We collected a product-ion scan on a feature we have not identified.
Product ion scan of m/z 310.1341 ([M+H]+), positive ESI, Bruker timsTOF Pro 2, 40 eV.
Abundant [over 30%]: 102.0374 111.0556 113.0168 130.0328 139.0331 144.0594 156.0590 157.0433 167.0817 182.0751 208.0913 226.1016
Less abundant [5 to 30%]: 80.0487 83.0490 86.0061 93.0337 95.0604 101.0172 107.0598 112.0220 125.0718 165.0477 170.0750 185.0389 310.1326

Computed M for [M+H]+: 310.1341 - 1.0073 = 309.1268
Mass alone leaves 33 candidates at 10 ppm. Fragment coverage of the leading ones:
C10H20FN5O3S -0.9 ppm, 98%
C11H24N3O3PS -2.5 ppm, 92%
C13H19N5O2S +2.8 ppm, 100%
C8H17F2N9S -8.9 ppm, 95%
Tied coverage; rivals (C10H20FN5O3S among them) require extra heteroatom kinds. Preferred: C13H19N5O2S, +2.8 ppm, RDBE 7.
Diagnostic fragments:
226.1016 C10H16N3OS+, loss of C3H4N2O
208.0913 C10H14N3S+, loss of C3H6N2O2
182.0751 C8H12N3S+, loss of C5H8N2O2
167.0817 C8H11N2O2+, loss of C5H9N3S
156.0590 C6H10N3S+, loss of C7H10N2O2
144.0594 C5H10N3S+, loss of C8H10N2O2
113.0168 C4H5N2S+, loss of C9H15N3O2
The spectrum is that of N-{[(2R,5S)-5-(3-methyl-1,2,4-oxadiazol-5-yl)oxolan-2-yl]methyl}-3-(propan-2-yl)-1,2,4-thiadiazol-5-amine, C13H19N5O2S, SMILES C1(CNc2nc(C(C)C)ns2)CCC(c2nc(C)no2)O1.
Similar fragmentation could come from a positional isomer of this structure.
